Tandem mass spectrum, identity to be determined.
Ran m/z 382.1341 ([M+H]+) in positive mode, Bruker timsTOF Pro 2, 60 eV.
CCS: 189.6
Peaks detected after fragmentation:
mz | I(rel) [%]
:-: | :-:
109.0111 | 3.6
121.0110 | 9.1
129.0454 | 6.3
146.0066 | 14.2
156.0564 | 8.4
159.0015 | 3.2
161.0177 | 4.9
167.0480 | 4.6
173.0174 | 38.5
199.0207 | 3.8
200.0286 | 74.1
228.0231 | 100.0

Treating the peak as [M+H]+ leaves a neutral of 382.1341 - 1.0073 = 381.1268 Da.
Against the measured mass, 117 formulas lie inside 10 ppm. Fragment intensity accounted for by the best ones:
C16H20FN5O3S -0.7 ppm, 100%
C17H24N3O3PS -2.0 ppm, 100%
C19H19N5O2S +2.3 ppm, 100%
Equal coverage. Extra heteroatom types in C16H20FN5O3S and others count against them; C19H19N5O2S stands (+2.3 ppm, RDBE 13).
Major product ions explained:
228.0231 C11H6N3OS+, loss of C8H14N2O
200.0286 C10H6N3S+, loss of C9H14N2O2
129.0454 C8H5N2+, loss of C11H15N3O2S
Pieces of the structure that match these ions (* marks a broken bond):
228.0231 *C(=O)c1cnn2c(-c3cccs3)ccnc12
200.0286 *c1cnn2c(-c3cccs3)ccnc12
Assigned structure O=C(c1cnn2c(-c3cccs3)ccnc12)N1CCN(C(=O)C2CC2)CC1; molecular formula C19H19N5O2S.
